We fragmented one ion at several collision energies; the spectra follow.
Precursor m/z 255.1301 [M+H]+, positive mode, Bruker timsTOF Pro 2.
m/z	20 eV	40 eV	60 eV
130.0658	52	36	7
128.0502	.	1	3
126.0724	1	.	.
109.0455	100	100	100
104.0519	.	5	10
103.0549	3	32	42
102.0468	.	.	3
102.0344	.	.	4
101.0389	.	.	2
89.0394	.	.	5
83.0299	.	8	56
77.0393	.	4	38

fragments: 130.0658 C9H8N+; 109.0455 C7H6F+; 104.0519 C7H6N+; 103.0549 C8H7+; 77.0393 C6H5+
formula: C16H15FN2
smiles: CC(NCc1ccc(F)cc1)c1ccc(C#N)cc1
